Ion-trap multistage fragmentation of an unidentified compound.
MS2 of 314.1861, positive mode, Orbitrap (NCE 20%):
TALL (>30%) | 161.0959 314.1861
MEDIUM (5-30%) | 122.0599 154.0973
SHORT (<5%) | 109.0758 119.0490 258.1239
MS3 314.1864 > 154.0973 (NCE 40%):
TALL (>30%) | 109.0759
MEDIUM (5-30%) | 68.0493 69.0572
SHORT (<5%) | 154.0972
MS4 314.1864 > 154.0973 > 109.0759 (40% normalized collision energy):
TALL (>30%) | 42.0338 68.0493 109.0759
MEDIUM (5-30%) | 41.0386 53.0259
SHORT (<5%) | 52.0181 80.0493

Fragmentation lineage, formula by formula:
C18H24N3O2+ -(C11H12O)-> C7H12N3O+ -(CH3NO)-> C6H9N2+
Adduct: [M+H]+
Formula: C18H23N3O2
Smiles: Cc1n[nH]c(C)c1CC(=O)NC1CC(C)(C)Oc2ccccc21
